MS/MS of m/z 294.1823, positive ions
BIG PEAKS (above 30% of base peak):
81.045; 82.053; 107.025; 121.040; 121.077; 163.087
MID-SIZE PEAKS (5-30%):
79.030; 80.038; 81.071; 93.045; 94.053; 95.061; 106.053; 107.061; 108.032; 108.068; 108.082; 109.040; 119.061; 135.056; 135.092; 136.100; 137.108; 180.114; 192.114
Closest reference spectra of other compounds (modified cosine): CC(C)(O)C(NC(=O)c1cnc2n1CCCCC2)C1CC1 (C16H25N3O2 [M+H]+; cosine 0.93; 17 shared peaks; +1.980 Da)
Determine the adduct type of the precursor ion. [M+H]+
Candidate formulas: C15H23N3O3 (+3.7 ppm), C10H24ClN7O (+6.6 ppm), C9H24N7O2P (+7.2 ppm), C15H26ClF2N (+9.7 ppm); 14 CHNOPSFCl formulas within 10 ppm
Formula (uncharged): C15H23N3O3
Molecular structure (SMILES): COC1CCOCC1NC(=O)c1cnc2n1CCCCC2
Which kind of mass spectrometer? Bruker timsTOF Pro 2
Which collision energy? 60 eV
CCS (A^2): 174.8
